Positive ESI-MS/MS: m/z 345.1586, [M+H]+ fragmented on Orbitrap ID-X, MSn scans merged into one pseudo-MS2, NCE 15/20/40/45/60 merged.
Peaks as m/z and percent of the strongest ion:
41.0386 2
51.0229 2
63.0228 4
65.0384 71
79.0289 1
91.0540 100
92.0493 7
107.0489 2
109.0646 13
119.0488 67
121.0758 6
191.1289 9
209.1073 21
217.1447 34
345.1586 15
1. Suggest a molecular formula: C22H20N2O2
2. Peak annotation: 209.1073 C14H13N2+; 121.0758 C7H9N2+; 119.0488 C8H7O+; 92.0493 C6H6N+; 91.0540 C7H7+
3. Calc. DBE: 14
4. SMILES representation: Cc1ccccc1C(=O)Nc1ccccc1NC(=O)c1ccccc1C
